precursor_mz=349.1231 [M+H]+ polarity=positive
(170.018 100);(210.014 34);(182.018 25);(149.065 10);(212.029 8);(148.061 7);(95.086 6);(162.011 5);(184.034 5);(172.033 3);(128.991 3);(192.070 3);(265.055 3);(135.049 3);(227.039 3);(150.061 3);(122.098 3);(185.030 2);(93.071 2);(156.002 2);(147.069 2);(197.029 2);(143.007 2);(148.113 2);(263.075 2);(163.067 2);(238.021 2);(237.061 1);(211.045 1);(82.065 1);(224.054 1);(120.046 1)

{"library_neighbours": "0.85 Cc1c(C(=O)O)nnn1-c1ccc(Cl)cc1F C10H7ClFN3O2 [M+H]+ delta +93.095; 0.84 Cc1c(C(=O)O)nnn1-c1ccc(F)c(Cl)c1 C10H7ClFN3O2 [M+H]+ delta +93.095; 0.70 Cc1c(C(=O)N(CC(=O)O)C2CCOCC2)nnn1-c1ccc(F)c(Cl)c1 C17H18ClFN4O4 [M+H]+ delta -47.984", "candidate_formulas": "C17H18ClFN4O (+1.5 ppm), C16H22ClFO5 (+5.3 ppm), C10H17FN8O3S (+8.6 ppm), C9H19ClF2N6O4 (+9.7 ppm); 93 CHNOPSFCl formulas within 10 ppm", "formula": "C17H18ClFN4O", "precursor_ion": "C17H19ClFN4O+", "fragments": "128.991 C6H3ClF+, 95.086 C7H11+", "smiles": "Cc1c(C(=O)NCC2(C3CC3)CC2)nnn1-c1ccc(Cl)cc1F", "instrument": "Bruker timsTOF Pro 2", "collision_energy": "40 eV", "ccs": "182.7"}
